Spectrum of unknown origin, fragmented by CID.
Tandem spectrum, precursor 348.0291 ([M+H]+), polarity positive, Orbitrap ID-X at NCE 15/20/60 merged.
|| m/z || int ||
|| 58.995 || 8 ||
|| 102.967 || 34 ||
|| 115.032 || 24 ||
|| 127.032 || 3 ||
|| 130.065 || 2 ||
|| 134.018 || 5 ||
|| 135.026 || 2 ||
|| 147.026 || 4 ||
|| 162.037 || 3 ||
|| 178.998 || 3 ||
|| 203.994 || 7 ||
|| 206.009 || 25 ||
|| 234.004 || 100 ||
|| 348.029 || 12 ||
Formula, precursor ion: C15H14N3OS3+. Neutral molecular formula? C15H13N3OS3. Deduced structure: Cc1csc(NC(=O)CSc2nc(-c3ccccc3)cs2)n1.
